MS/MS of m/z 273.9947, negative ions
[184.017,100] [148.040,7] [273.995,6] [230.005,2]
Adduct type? [M-H]-. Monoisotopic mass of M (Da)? 275.0019. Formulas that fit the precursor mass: C10H10ClNO4S (+0.3 ppm), C11H3ClFN5O (+3.5 ppm), C7H11ClFNO5S (-3.9 ppm), C11H6ClN5S (-4.6 ppm); 24 CHNOPSFCl formulas within 5 ppm. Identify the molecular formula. C10H10ClNO4S. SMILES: S1CCC(NC(=O)c2ccc(Cl)o2)(C(=O)O)C1. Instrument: Orbitrap ID-X. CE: 20% (normalized).
